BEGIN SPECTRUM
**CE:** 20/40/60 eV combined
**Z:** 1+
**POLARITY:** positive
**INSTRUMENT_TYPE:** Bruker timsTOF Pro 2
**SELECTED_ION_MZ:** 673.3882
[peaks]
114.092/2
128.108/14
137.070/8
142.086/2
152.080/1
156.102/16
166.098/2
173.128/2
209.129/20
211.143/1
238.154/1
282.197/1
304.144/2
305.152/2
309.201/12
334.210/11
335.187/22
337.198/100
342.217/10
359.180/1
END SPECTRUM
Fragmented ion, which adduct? [2M+H]+. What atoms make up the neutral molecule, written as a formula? C15H24N6O3. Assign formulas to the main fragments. 337.198 C15H25N6O3+, 156.102 C8H14NO2+, 128.108 C7H14NO+. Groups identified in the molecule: amide, lactam, tertiary amine, piperazine, morpholine. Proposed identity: 4-({1-[2-(2,2-dimethylmorpholin-4-yl)-2-oxoethyl]-1H-1,2,3-triazol-4-yl}methyl)piperazin-2-one. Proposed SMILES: n1nc(CN2CCNC(=O)C2)cn1CC(=O)N1CCOC(C)(C)C1.
